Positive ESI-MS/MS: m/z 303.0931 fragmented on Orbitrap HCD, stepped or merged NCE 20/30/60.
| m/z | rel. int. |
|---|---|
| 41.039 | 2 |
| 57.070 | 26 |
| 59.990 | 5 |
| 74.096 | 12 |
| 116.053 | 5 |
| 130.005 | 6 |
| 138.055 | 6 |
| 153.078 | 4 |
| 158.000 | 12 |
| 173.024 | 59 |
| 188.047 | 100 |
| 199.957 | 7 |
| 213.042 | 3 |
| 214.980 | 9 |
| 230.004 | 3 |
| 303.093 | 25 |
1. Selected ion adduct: [M+H]+
2. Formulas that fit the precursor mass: C13H19ClN2O2S (+0.8 ppm), C11H21ClFO4P (+2.7 ppm), C16H12F2N2O2 (-2.8 ppm); 28 CHNOPSFCl formulas within 5 ppm
3. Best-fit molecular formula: C13H19ClN2O2S
4. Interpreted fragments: 214.980 C8H6ClNO2S+, 188.047 C8H11ClNO2+, 173.024 C7H8ClNO2+, 138.055 C7H8NO2+, 116.053 C5H10NS+, 74.096 C4H12N+, 59.990 CH2NS+, 57.070 C4H9+
5. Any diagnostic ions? 57.070 = butyl cation
6. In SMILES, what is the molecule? O(C)c1cc(NC(=S)NCC(C)C)c(OC)cc1Cl
